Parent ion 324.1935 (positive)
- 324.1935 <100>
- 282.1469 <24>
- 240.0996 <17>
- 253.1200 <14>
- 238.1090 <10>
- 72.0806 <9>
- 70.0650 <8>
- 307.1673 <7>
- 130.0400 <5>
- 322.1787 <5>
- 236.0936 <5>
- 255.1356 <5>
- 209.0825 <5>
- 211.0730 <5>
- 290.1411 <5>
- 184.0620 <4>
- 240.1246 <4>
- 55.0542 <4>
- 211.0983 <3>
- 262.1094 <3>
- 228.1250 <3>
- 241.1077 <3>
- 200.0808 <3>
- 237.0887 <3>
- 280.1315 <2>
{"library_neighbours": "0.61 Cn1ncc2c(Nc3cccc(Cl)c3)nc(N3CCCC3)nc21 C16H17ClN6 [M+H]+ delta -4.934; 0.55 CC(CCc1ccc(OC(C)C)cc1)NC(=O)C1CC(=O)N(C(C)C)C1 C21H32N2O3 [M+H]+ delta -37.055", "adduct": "[M+H]+", "neutral_mass": "323.1858", "formula": "C17H21N7", "fragments": "282.1469 C14H16N7+; 253.1200 C13H13N6+; 240.0996 C11H10N7+", "neutral_losses": "C4H9N (pyrrolidine) to 253.1200", "diagnostic_ions": "70.0650 = pyrrolinium (proline/pyrrolidine immonium)", "class": "Organoheterocyclic compounds > Diazanaphthalenes > Naphthyridines", "smiles": "N#Cc1c(N2CCCC2)nc(N)c2c(N)nc(N3CCCC3)cc12", "instrument": "Orbitrap ID-X, MSn scans merged into one pseudo-MS2", "collision_energy": "stepped or merged NCE 20/40/60"}
